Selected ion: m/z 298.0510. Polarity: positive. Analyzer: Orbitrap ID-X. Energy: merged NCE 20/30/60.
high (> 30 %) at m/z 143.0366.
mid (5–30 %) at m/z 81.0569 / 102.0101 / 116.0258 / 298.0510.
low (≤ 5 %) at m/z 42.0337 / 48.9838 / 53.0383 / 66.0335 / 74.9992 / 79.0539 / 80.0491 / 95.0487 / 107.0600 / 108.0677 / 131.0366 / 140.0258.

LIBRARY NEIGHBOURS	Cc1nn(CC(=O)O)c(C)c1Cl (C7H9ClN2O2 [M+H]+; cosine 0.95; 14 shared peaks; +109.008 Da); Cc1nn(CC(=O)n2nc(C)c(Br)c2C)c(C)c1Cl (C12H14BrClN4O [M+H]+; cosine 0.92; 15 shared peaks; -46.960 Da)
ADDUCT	[M+H]+
CANDIDATE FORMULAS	C13H13Cl2N3O (+0.5 ppm), C14H10F3NOS (+0.7 ppm), C9H8FN7O2S (-2.4 ppm); 26 CHNOPSFCl formulas within 5 ppm
FORMULA	C13H13Cl2N3O
RDBE	8
SMILES	Cc1nn(CC(=O)Nc2ccccc2Cl)c(C)c1Cl
